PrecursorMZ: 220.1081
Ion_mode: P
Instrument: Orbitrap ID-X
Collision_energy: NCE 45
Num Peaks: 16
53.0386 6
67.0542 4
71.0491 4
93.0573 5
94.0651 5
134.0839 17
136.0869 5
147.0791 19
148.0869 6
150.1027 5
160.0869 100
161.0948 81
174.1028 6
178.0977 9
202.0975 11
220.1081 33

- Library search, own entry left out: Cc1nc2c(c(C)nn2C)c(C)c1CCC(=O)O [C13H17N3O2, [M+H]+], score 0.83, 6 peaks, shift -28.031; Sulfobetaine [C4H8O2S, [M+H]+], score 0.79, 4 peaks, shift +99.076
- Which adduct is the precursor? [M+H]+
- Neutral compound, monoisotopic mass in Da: 219.1008
- Composition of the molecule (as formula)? C11H13N3O2
- Which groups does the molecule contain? carboxylic acid; pyrazole; pyrimidine
- Inferred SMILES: Cc1nc2ccnn2c(C)c1CCC(=O)O
